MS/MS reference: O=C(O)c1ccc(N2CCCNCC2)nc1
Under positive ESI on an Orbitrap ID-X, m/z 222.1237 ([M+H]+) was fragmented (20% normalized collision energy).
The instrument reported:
strong (>30%): 58.065 [C3H8N+] 165.066 [C8H9N2O2+] 179.082 [C9H11N2O2+] 222.124 [C11H16N3O2+]
weak (<5%): 151.050 [C7H7N2O2+]
